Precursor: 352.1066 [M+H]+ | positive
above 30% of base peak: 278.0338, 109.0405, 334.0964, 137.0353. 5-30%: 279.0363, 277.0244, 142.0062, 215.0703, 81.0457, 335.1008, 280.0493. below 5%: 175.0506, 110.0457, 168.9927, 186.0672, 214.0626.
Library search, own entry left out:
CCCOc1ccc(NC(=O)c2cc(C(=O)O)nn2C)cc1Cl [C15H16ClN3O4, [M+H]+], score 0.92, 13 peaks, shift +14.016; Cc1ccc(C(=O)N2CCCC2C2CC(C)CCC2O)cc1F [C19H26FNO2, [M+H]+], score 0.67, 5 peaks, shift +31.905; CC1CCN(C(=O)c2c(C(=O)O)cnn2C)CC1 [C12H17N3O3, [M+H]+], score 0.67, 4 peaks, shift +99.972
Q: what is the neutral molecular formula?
C16H18ClN3O4
Proposed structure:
CC(C)COc1ccc(NC(=O)c2cc(C(=O)O)nn2C)cc1Cl
Which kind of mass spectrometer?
Bruker timsTOF Pro 2
CE:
40 eV
CCS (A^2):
186.7
